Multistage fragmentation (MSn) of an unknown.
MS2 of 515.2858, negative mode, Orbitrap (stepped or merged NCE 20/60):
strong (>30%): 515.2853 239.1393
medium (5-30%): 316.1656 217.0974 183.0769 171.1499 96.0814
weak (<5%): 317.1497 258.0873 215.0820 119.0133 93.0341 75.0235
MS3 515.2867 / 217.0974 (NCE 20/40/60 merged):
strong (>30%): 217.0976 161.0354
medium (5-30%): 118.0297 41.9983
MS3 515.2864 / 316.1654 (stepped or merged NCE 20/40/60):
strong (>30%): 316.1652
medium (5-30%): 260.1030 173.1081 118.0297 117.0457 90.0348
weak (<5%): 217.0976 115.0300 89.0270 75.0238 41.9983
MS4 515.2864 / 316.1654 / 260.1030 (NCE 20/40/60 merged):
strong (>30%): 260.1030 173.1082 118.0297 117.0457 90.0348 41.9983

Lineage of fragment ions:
C27H39N4O6-, minus C15H26N2O4 gives C12H13N2O2-
C27H39N4O6-, minus C10H17NO3 gives C17H22N3O3-, minus C4H8 gives C13H14N3O3-
Adduct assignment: [M-H]-. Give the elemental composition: C27H40N4O6. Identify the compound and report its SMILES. CCCCN1C(=O)C(=CC=CC2C(=O)N(CCCC)C(=O)N(CCCC)C2=O)C(=O)N(CCCC)C1=O. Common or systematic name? DiBAC4(3).
